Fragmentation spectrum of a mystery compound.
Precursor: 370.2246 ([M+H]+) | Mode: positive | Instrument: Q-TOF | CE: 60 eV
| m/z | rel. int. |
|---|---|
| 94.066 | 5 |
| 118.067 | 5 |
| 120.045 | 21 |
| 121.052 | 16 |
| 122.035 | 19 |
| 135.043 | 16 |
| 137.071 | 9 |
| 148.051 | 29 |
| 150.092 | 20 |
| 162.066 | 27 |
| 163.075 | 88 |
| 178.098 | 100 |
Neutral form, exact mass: 369.2165. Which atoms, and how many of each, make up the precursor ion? C20H28N5O2+. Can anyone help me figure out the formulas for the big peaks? 178.098 C9H12N3O+; 150.092 C9H12NO+; 148.051 C7H6N3O+; 122.035 C5H4N3O+; 120.045 C7H6NO+. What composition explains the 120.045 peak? C7H6NO+. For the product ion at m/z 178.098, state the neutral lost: C11H16N2O. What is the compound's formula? C20H27N5O2. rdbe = 10. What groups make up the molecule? methoxy, aniline nitrogen, urea, benzene ring, piperazine, pyrimidine. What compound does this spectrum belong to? N-(2-tert-butylpyrimidin-5-yl)-4-(2-methoxyphenyl)piperazine-1-carboxamide. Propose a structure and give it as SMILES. c1(N2CCN(C(=O)Nc3cnc(C(C)(C)C)nc3)CC2)ccccc1OC.
